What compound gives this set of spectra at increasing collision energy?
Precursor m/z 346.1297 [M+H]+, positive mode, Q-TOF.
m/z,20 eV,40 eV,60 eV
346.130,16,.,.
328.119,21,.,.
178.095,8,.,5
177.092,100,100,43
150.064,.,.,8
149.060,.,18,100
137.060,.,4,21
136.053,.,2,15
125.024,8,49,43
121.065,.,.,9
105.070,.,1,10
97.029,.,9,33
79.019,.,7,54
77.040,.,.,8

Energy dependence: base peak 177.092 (C11H13O2+) at low CE -> 149.060 (C9H9O2+) at high CE.
- Main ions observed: 328.119 C18H18NO5+; 177.092 C11H13O2+; 149.060 C9H9O2+; 137.060 C8H9O2+; 136.053 C8H8O2+; 125.024 C6H5O3+; 97.029 C5H5O2+; 79.019 C5H3O+
- Anyone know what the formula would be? C18H19NO6
- What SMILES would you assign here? O=C(O)c1ccc(CNC(=O)C(C)(C)c2ccc3c(c2)OCCO3)o1
